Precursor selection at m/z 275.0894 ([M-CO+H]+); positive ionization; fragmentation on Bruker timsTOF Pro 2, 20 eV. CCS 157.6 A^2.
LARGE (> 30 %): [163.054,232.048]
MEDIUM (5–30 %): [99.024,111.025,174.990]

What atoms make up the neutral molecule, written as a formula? C12H18N2O3S2
Structure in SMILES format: Cc1cc(C)c(S(=O)(=O)N2CCCNC(=O)C2C)s1
